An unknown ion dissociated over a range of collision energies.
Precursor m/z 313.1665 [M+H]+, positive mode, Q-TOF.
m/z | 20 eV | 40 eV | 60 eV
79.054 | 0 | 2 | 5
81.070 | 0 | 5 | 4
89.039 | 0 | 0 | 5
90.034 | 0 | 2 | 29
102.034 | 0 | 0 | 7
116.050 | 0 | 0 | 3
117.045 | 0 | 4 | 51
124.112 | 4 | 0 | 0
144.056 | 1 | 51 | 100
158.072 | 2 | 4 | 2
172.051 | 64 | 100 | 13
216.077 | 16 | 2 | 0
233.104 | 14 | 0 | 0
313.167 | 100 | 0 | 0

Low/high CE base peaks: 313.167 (C17H21N4O2+) / 144.056 (C8H6N3+).
1. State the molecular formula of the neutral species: C17H20N4O2
2. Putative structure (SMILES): O=C(c1cccc(-c2ncn[nH]2)c1)N1CCOC2(CCCC2)C1
